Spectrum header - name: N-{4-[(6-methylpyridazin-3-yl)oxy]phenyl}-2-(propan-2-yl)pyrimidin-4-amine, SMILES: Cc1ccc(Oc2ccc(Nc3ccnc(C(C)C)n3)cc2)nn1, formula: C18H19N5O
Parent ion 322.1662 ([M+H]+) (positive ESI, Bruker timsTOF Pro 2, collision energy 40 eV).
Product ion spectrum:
253.1088, 1.00
322.1654, 0.43 [C18H20N5O+]
185.0713, 0.39 [C11H9N2O+]
306.1349, 0.17 [C17H16N5O+]
199.0875, 0.12 [C12H11N2O+]
226.0970, 0.11 [C13H12N3O+]
307.1400, 0.09 [C17H17N5O+]
159.0795, 0.08
212.0822, 0.06 [C12H10N3O+]
212.1190, 0.05 [C13H14N3+]
144.0676, 0.05 [C9H8N2+]
213.1261, 0.05
157.0753, 0.05 [C10H9N2+]
292.1191, 0.05 [C16H14N5O+]
236.0821, 0.04
130.0652, 0.04
